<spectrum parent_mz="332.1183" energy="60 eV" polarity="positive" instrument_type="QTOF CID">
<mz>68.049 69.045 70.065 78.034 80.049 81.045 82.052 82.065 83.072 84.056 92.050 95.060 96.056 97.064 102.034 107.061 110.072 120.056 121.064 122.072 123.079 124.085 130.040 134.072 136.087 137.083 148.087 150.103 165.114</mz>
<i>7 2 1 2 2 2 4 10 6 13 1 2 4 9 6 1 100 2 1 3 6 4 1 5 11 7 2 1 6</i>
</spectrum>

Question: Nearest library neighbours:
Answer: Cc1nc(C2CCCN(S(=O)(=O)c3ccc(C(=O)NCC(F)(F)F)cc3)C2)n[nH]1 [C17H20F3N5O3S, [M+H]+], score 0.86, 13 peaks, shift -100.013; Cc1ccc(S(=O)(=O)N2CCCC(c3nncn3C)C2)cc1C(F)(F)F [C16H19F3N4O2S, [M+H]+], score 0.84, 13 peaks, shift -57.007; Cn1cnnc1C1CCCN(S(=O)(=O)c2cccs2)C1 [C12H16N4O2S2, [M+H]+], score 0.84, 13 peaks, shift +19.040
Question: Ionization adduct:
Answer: [M+H]+
Question: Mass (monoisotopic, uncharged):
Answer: 331.1103
Question: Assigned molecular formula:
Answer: C15H17N5O2S
Question: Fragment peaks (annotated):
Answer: 136.087 C7H10N3+, 110.072 C5H8N3+, 84.056 C3H6N3+
Question: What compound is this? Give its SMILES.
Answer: Cc1nc(C2CCCN(S(=O)(=O)c3ccccc3C#N)C2)n[nH]1
